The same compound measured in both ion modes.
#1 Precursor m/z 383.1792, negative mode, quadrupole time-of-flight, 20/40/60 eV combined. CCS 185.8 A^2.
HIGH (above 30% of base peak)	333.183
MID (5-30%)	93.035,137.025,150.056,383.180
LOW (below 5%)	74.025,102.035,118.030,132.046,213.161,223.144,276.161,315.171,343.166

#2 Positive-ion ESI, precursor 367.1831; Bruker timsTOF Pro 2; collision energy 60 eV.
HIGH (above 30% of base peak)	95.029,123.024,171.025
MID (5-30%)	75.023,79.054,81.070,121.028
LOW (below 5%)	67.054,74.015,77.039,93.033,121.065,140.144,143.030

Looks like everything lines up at 384.1865 from 383.1792 as [M-H]-, 384.1864 from 367.1831 as [M+H-H2O]+ neutral.
1. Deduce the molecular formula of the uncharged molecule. C19H26F2N2O4
2. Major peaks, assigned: from the [M+H-H2O]+ precursor, 171.025 C8H5F2O2+; 123.024 C7H4FO+; 121.028 C7H5O2+; 95.029 C6H4F+; 81.070 C6H9+
3. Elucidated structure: c1ccc(C(=O)NCC(=O)NCC(C)(O)C2CCCCC2)c(OC(F)F)c1
